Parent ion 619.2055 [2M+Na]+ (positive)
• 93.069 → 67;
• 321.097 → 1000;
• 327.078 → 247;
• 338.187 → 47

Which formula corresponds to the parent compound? C14H19ClN2O3. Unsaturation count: 6. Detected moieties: carboxylic acid; amide; piperidine; aryl chloride. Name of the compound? 3-[1-(4-chloro-1-methyl-1H-pyrrole-2-carbonyl)piperidin-3-yl]propanoic acid. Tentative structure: Cn1cc(Cl)cc1C(=O)N1CCCC(CCC(=O)O)C1. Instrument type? Bruker timsTOF Pro 2. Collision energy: stepped 20/40/60 eV. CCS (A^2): 233.7.
